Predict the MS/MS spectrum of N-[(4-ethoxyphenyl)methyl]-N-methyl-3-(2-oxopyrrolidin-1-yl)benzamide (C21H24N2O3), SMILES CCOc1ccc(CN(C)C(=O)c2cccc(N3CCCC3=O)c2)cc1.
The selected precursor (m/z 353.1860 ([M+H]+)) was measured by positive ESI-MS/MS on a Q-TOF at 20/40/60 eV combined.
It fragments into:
msms <- data.frame(mz = c(77.039, 79.055, 107.050, 135.081, 160.077, 188.071, 231.114, 353.186),
  rel_int = c(8, 2, 100, 72, 3, 11, 6, 2),
  label = c("C6H5+", "C6H7+", "C7H7O+", "C9H11O+", "C10H10NO+", "C11H10NO2+", "C13H15N2O2+", "C21H25N2O3+"))
